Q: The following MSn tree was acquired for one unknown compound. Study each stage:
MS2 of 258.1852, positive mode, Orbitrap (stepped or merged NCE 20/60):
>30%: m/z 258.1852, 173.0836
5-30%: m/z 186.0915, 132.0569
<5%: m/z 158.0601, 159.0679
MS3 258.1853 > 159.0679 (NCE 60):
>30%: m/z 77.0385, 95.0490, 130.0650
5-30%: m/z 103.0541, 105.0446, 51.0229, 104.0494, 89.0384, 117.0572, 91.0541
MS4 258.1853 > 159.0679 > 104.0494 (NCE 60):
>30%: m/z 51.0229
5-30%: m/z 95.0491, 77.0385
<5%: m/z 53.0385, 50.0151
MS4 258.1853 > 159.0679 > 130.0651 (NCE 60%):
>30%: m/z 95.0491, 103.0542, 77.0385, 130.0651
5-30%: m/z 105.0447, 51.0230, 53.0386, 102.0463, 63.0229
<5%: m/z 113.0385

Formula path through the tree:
C17H24NO+ -(C7H15)-> C10H9NO+ -(CHO)-> C9H8N+
1. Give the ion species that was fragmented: [M+H]+
2. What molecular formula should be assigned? C17H23NO
3. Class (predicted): Organoheterocyclic compounds / Quinolines and derivatives
4. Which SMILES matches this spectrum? CCCCCCCc1cc(=O)c2ccccc2n1C
5. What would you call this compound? Schinifoline
6. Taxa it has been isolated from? Zanthoxylum schinifolium, Zanthoxylum simulans
